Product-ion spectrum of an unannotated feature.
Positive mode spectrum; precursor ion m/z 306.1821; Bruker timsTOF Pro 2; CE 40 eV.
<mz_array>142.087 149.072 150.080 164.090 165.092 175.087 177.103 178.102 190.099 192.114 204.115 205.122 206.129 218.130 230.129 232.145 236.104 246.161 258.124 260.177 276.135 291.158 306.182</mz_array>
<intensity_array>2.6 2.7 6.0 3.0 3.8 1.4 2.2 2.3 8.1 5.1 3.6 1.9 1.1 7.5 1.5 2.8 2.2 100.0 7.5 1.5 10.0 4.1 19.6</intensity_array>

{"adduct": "[M+H]+", "neutral_losses": "C4H8O2 (C4H8O2) to 218.130", "formula": "C16H23N3O3", "groups": "carboxylic acid; methoxy; aniline nitrogen; piperidine; pyrimidine", "smiles": "COc1c(C)nc(C2CC2)nc1N1CCCC(C)(C(=O)O)C1"}
